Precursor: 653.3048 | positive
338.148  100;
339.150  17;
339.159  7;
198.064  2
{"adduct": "[2M+Na]+", "formula": "C17H21N3O3", "fragments": "338.148 C17H21N3NaO3+", "smiles": "Cc1ccn2cc(C(=O)NC3(CC(=O)O)CCCCC3)nc2c1", "instrument": "Bruker timsTOF Pro 2", "collision_energy": "20 eV", "ccs": "255.6"}
